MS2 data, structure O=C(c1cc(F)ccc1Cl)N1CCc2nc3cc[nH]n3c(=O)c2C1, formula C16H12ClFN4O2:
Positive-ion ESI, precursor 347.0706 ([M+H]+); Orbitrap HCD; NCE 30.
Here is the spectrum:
mz: [146.0712, 156.9850, 162.0661, 174.0117, 174.0661, 347.0700]
intensity: [60, 157, 72, 60, 999, 109]
